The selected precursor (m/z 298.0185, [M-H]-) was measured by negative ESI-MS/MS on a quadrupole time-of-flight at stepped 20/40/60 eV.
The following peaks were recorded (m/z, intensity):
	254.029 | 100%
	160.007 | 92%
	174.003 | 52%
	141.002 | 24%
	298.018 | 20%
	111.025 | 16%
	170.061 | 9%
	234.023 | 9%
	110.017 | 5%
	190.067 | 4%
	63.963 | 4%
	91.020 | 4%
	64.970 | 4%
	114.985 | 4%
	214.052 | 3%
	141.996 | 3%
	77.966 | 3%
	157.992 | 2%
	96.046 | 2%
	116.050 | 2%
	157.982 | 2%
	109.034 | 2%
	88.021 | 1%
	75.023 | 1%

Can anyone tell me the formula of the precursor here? C12H9FNO5S-
Annotated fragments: 254.029 C11H9FNO3S-; 174.003 C6H5FNO2S-; 160.007 C5H6NO3S-; 141.002 C6H5O2S-; 111.025 C6H4FO-
Peak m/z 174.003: C6H5FNO2S-
What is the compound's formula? C12H10FNO5S
Rings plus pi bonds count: 8
Predicted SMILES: O=C(O)c1ccc(F)c(S(=O)(=O)NCc2ccco2)c1
Compound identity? 4-fluoro-3-{[(furan-2-yl)methyl]sulfamoyl}benzoic acid
